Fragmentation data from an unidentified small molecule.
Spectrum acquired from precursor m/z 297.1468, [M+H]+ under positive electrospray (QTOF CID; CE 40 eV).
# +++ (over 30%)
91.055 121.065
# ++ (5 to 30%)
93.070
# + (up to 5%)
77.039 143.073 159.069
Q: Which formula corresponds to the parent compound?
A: C15H16N6O
Q: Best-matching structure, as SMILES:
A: COc1ccccc1CN(c1ccc2nnnn2n1)C1CC1
Q: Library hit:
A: N-cyclopropyl-N-[(2-methoxyphenyl)methyl]-[1,2,3,4]tetrazolo[1,5-b]pyridazin-6-amine
